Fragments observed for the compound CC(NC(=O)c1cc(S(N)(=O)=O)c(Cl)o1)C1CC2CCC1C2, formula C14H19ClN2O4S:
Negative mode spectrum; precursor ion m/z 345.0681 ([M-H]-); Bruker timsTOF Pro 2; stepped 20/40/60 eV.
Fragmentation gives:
strong (>30%): 230.119 [C14H16NO2-] 309.092 [C14H17N2O4S-] 345.069 [C14H18ClN2O4S-]
medium (5-30%): 77.966 [NO2S-] 143.976 [C4H2NO3S-] 229.135 244.122 245.130 266.086 [C13H16NO3S-]
weak (<5%): 65.004 [C4HO-] 95.977 190.124 217.135
CCS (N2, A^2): 190.3
